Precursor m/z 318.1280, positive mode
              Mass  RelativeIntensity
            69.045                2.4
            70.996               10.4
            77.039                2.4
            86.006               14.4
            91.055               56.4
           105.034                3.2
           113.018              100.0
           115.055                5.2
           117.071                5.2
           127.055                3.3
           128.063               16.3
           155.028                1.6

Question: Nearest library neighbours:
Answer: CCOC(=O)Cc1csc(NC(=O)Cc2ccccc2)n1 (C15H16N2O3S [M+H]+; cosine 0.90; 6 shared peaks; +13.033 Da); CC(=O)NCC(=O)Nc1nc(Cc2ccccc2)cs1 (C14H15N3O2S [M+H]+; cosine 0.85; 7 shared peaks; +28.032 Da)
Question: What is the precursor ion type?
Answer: [M+H]+
Question: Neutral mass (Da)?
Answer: 317.1198
Question: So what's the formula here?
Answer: C16H19N3O2S
Question: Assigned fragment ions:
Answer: 128.063 C10H8+, 115.055 C9H7+, 113.018 C4H5N2S+, 91.055 C7H7+, 86.006 C3H4NS+
Question: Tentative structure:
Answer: CC(=O)Nc1nc(CNC2CCOC2c2ccccc2)cs1
Question: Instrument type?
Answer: Bruker timsTOF Pro 2
Question: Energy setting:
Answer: 60 eV
Question: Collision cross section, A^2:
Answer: 174.5
